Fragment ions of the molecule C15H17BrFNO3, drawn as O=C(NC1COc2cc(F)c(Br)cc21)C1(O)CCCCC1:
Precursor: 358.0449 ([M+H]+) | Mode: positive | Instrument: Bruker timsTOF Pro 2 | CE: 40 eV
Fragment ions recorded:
<peaks>
126.092:999
136.032:543
83.087:408
81.071:139
108.082:95
214.953:91
144.102:71
109.065:55
</peaks>
CCS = 172.8
